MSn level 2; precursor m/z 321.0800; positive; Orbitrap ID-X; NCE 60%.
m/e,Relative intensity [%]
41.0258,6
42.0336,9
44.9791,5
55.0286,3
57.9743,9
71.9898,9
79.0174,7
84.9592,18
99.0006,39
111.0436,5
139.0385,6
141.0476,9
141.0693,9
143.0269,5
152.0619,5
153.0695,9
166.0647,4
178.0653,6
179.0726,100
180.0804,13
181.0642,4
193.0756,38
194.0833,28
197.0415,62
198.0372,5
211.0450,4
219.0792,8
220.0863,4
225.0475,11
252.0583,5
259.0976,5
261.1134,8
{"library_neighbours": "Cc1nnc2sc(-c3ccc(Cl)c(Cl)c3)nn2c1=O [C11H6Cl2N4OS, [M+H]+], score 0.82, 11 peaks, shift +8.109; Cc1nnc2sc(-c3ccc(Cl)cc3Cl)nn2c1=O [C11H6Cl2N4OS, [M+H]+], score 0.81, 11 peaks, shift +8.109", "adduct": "[M+H]+", "candidate_formulas": "C17H12N4OS (-1.4 ppm), C13H15ClF2N2O3 (-3.8 ppm), C10H18F2O7S (-4.4 ppm); 34 CHNOPSFCl formulas within 5 ppm", "formula": "C17H12N4OS", "fragments": "153.0695 C12H9+, 152.0619 C12H8+", "groups": "benzene ring", "smiles": "c12nnc(C)c(=O)n1nc(-c1ccc(-c3ccccc3)cc1)s2", "name": "7-biphenyl-4-yl-3-methyl-4H-[1,3,4]thiadiazolo[2,3-c][1,2,4]triazin-4-one"}
